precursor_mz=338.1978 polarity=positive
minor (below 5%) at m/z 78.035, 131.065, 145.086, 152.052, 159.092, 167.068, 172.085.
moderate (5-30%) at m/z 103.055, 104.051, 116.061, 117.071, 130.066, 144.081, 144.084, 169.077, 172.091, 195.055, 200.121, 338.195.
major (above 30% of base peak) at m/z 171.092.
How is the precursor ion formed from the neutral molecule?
[M+H]+
Monoisotopic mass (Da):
337.1903
Formula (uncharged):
C19H23N5O
Connectivity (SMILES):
Cc1nn(-c2ccccc2)cc1CNCC1CCOC1c1cn[nH]c1
Which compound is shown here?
[(3-methyl-1-phenyl-1H-pyrazol-4-yl)methyl]({[(2S,3R)-2-(1H-pyrazol-4-yl)oxolan-3-yl]methyl})amine
Instrument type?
Bruker timsTOF Pro 2
Which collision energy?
20/40/60 eV combined
CCS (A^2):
180.1
